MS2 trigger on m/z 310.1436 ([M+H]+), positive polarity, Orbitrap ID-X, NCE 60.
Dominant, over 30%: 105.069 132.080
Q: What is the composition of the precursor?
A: C19H20NO3+
Q: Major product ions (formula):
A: 132.080 C9H10N+; 105.069 C8H9+
Q: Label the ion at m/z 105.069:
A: C8H9+
Q: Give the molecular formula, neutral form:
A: C19H19NO3
Q: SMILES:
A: O=C(CCN1Cc2ccccc2C1)c1ccc2c(c1)OCCO2
